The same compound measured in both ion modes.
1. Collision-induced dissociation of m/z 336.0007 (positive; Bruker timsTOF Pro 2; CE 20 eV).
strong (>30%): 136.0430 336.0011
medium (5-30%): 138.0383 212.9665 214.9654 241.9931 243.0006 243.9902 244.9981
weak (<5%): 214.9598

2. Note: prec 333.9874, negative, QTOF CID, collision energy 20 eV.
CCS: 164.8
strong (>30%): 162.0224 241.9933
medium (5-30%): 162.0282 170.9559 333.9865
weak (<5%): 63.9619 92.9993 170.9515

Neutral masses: 334.9934 from 336.0007 as [M+H]+; 334.9947 from 333.9874 as [M-H]-.
1. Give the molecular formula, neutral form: C10H14BrN3O3S
2. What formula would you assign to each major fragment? from the [M-H]- precursor, 241.9933 C8H9BrN3O-; 170.9559 C5H4BrN2-; 162.0224 C5H8NO3S-
3. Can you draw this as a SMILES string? CCS(=O)(=O)N(C)CC(=O)Nc1ccc(Br)cn1
